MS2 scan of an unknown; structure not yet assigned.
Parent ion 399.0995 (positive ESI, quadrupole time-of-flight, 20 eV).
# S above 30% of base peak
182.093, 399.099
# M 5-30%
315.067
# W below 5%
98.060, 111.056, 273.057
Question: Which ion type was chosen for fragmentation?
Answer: [M+H]+
Question: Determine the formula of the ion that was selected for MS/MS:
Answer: C17H21Cl2N4O3+
Question: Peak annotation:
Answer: 315.067 C14H17Cl2N2O2+; 182.093 C8H12N3O2+
Question: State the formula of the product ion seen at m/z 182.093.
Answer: C8H12N3O2+
Question: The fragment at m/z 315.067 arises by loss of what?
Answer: C3H4N2O
Question: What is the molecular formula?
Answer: C17H20Cl2N4O3
Question: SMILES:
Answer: Cc1nnc(C2CN(CC(=O)N(C)Cc3cc(Cl)cc(Cl)c3)CCO2)o1
